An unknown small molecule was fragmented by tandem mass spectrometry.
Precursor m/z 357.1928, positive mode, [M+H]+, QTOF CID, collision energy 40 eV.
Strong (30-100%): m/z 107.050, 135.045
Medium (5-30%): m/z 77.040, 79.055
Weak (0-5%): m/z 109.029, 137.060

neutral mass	356.1848
formula	C19H24N4O3
groups	amide, methoxy, pyrrolidine, furan
smiles	COCc1n[nH]c(C2CN(C(=O)c3ccoc3C3CC3)CC2C2CC2)n1
